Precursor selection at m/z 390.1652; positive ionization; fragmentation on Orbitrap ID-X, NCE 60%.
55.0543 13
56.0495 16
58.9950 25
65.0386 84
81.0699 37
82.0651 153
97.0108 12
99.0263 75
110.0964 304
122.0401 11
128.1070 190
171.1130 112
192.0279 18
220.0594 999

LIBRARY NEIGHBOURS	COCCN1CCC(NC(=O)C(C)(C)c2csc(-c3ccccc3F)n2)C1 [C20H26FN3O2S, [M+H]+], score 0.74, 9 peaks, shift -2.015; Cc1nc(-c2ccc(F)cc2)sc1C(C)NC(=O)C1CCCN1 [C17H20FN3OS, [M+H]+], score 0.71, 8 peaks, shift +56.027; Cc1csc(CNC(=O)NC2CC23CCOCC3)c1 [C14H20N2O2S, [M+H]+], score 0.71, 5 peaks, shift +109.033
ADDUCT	[M+H]+
FORMULA	C20H24FN3O2S
FRAGMENTS	220.0594 C12H11FNS+; 171.1130 C8H15N2O2+; 128.1070 C7H14NO+; 110.0964 C7H12N+; 82.0651 C5H8N+
SMILES	CC(C)(NC(=O)OC1CN2CCC1CC2)c1csc(-c2ccc(F)cc2)n1
NAME	Ibiglustat
